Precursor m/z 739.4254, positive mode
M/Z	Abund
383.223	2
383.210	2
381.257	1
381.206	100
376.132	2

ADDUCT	[2M+Na]+
FORMULA	C20H27FN4O
INSTRUMENT	Bruker timsTOF Pro 2
COLLISION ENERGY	20 eV
CCS	259.4
